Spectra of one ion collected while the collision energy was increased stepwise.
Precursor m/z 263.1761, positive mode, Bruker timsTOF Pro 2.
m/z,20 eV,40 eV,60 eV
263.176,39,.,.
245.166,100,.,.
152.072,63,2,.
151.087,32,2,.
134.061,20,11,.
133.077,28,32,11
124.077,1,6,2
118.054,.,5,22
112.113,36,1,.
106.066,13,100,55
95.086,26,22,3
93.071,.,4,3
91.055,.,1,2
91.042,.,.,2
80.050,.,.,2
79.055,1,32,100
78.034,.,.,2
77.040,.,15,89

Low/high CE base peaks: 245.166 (C15H21N2O+) / 79.055 (C6H7+).
adduct	[M+H]+
formula	C15H22N2O2
smiles	CCc1cccc(C(=O)NC(CO)C2CCCC2)n1
